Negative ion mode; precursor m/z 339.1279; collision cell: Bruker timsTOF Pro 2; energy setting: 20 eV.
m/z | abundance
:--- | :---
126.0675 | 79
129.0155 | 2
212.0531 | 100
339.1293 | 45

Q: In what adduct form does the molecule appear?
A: [M-H]-
Q: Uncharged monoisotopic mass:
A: 340.1347
Q: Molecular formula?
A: C15H18F2N4O3
Q: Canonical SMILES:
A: CN(C)Cc1nc(C(C)(C)NC(=O)c2cc(F)c(O)c(F)c2)no1
Q: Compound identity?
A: N-(2-{5-[(dimethylamino)methyl]-1,2,4-oxadiazol-3-yl}propan-2-yl)-3,5-difluoro-4-hydroxybenzamide
